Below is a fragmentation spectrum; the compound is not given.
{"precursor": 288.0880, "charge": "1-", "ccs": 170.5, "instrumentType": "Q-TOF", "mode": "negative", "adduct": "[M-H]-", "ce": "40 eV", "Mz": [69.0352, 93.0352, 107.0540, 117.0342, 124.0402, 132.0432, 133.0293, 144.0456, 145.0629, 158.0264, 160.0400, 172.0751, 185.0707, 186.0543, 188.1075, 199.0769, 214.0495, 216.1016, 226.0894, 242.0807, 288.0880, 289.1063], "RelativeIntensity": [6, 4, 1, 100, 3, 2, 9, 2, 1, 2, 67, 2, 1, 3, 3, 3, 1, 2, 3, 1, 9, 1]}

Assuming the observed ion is [M-H]-, M is 288.0880 + 1.0073 = 289.0953 Da.
Got 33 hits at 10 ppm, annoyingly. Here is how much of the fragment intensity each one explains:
C15H15NO5 +0.9 ppm, 98%
C9H16N5O4P +4.4 ppm, 97%
C8H12FN7O4 +6.2 ppm, 98%
C13H12FN5O2 -7.7 ppm, 97%
C14H16N3O2P -9.5 ppm, 97%
Result: C15H15NO5 (+0.9 ppm, RDBE 9). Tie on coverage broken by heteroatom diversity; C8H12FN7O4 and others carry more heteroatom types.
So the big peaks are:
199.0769 C13H11O2-, loss of C2H3NO3
160.0400 C9H6NO2-, loss of C6H8O3
117.0342 C8H5O-, loss of C7H9NO4
93.0352 C6H5O-, loss of C9H9NO4
69.0352 C4H5O-, loss of C11H9NO4
Substructure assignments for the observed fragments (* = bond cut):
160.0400 *N(*)C(=O)c1coc2ccccc12
117.0342 *c1coc2ccccc12
The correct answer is 1-(1-benzofuran-3-carbonyl)-4-hydroxypiperidine-4-carboxylic acid, C15H15NO5, SMILES O=C(c1coc2ccccc12)N1CCC(O)(C(=O)O)CC1.
